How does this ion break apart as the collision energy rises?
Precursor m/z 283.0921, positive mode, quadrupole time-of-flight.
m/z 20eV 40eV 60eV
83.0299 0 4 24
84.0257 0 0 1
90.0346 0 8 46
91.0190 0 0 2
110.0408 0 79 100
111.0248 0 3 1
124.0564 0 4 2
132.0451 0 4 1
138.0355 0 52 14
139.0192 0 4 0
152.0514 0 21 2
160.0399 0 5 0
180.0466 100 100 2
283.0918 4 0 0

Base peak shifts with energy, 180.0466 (C9H7FNO2+) first, then 110.0408 (C6H5FN+) at the top of the ramp.
{"adduct": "[M+H]+", "fragments": "180.0466 C9H7FNO2+, 152.0514 C8H7FNO+, 138.0355 C7H5FNO+, 110.0408 C6H5FN+", "formula": "C13H15FN2O2S", "smiles": "CC(=O)Nc1cc(C(=O)N2CCSCC2)ccc1F", "name": "N-[2-fluoro-5-(thiomorpholine-4-carbonyl)phenyl]acetamide"}
